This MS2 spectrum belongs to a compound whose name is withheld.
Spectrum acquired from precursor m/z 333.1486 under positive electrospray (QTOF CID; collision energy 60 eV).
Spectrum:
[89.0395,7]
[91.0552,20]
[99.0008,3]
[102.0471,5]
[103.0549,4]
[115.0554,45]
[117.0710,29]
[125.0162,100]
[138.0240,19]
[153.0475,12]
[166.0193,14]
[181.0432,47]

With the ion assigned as [M+H]+, the free molecule has mass 333.1486 - 1.0073 = 332.1413.
Elemental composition C17H21ClN4O (+2.8 ppm, RDBE 9), picked from 58 formulas within 10 ppm.
Assigned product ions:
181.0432 C10H10ClO+, loss of C7H12N4
125.0162 C7H6Cl+, loss of C10H16N4O; chlorobenzyl
117.0710 C9H9+, loss of C8H13ClN4O
115.0554 C9H7+, loss of C8H15ClN4O
91.0552 C7H7+, loss of C10H15ClN4O; benzyl/tropylium
Portions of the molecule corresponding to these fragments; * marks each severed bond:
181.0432 *C(=O)c1ccc(C(C)C)c(Cl)c1
117.0710 *c1ccc(C(C)C)c(*)c1
115.0554 *c1ccc(C(C)C)c(*)c1
Result: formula C17H21ClN4O, SMILES CC(C)c1ccc(C(=O)N2CCCC(c3nnc[nH]3)C2)cc1Cl
